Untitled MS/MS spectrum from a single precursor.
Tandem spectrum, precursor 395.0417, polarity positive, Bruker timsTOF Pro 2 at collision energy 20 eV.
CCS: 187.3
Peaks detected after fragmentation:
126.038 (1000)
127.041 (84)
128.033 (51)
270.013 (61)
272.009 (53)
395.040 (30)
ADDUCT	[M+H]+
FORMULA	C17H19BrN2O2S
SMILES	Cc1nc(C)c(CN2CC(C(=O)O)C(c3ccc(Br)cc3)C2)s1
NAME	(3S,4R)-4-(4-bromophenyl)-1-[(2,4-dimethyl-1,3-thiazol-5-yl)methyl]pyrrolidine-3-carboxylic acid
